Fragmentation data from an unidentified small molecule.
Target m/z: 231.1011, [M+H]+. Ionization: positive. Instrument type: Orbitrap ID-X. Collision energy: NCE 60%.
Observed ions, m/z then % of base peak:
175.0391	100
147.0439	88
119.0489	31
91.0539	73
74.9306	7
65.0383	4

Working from [M+H]+: M = 231.1011 - 1.0073 = 230.0938 Da.
Within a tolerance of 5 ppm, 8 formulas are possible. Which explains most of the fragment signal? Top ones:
C14H14O3 -2.0 ppm, 98%
C8H15N4O2P +2.4 ppm, 65%
C5H16FN4O3P -2.5 ppm, 96%
Parsimony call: C14H14O3 (-2.0 ppm, RDBE 8) beats C5H16FN4O3P, which covers the fragments equally but needs more heteroatom kinds.
Fragments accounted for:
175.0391 C10H7O3+, loss of C4H8
147.0439 C9H7O2+, loss of C5H8O
119.0489 C8H7O+, loss of C6H8O2
91.0539 C7H7+, loss of C7H8O3; benzyl/tropylium
65.0383 C5H5+, loss of C9H10O3
Substructure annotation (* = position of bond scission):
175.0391 *Cc1c(O*)ccc2ccc(=O)oc12
147.0439 *c1ccc2ccc(=O)oc2c1*
Annotated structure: Dihydroseselin (C14H14O3), CC1(C)CCc2c(ccc3ccc(=O)oc23)O1
